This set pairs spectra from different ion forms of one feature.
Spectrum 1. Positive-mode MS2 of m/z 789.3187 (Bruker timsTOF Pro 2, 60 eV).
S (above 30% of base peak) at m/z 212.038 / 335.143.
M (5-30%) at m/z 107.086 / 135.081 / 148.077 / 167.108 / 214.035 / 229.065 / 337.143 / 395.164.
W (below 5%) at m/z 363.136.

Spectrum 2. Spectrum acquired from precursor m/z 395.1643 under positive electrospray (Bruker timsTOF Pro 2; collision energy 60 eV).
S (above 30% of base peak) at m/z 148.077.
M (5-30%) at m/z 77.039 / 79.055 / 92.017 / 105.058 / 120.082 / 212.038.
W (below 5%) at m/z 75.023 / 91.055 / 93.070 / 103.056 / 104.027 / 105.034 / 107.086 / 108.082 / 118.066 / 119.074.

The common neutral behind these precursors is 394.1557 from 789.3187 as [2M+H]+, 394.1570 from 395.1643 as [M+H]+.
- From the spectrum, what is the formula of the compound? C19H26N2O5S
- Major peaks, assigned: from the [M+H]+ precursor, 212.038 C9H10NO3S+, 148.077 C9H10NO+, 120.082 C8H10N+, 92.017 C2H6NOS+, 77.039 C6H5+
- Suggested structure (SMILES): COC(=O)C1CC2CCCCC2N1C(=O)c1ccc(S(=O)(=O)N(C)C)cc1
